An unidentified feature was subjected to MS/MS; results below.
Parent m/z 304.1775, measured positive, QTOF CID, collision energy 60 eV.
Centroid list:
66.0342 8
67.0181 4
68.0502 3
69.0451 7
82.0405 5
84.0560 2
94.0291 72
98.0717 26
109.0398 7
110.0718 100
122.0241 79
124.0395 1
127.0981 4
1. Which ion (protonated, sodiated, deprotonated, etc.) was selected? [M+H]+
2. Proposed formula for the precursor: C15H22N5O2+
3. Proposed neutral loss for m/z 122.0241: C9H18N4
4. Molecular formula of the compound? C15H21N5O2
5. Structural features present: amide, pyridine
6. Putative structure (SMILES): CC(C)COc1ncccc1C(=O)NCCc1nncn1C
